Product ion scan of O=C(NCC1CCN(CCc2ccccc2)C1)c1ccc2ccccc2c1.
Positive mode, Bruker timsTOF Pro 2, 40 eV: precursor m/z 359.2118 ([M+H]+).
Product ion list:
**+++ >30%** 155.049 [C11H7O+]
**++ 5-30%** 105.070 [C8H9+]; 127.055 [C10H7+]
**+ <5%** 141.070 [C11H9+]; 174.128 [C12H16N+]; 186.128 [C13H16N+]; 188.143 [C13H18N+]; 359.212 [C24H27N2O+]
Collision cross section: 190.0
